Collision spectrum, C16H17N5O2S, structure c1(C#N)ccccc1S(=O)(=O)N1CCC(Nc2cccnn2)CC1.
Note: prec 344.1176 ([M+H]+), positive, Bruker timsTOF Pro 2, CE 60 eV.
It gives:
abundant [above 30% of base peak]: [102.034 [C7H4N+]]
less abundant [5-30%]: [96.056 [C4H6N3+], 130.041 [C7H4N3+], 165.996 [C7H4NO2S+], 82.066 [C5H8N+], 75.024 [C6H3+], 83.073 [C5H9N+]]
low abundance [below 5%]: [150.001 [C7H4NOS+]]
